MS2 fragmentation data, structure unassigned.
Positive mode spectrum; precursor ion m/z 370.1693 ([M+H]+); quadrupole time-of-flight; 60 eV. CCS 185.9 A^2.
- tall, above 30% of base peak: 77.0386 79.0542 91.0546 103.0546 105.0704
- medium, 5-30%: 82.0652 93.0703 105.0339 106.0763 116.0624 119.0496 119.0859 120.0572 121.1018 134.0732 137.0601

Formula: C18H27NO5S
Groups: ester; sulfonamide; benzene ring; piperidine
Smiles: CCOC(=O)C1CCN(S(=O)(=O)c2ccc(OCC)c(C)c2C)CC1
